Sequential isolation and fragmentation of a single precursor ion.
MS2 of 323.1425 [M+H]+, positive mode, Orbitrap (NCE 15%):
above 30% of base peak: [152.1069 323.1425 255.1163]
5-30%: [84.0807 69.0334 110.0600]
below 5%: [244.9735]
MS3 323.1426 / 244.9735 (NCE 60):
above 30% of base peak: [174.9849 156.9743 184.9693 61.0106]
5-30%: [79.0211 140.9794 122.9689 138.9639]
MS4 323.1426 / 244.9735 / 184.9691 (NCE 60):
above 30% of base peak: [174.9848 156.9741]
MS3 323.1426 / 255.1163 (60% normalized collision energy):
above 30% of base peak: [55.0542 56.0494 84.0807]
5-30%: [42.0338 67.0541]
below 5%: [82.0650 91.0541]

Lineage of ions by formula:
C16H23N2O3S+, minus C4H4O gives C12H19N2O2S+
Formula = C16H22N2O3S
Smiles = Cc1ccccc1S(=O)(=O)NC1CCN(C(=O)C2CC2)CC1
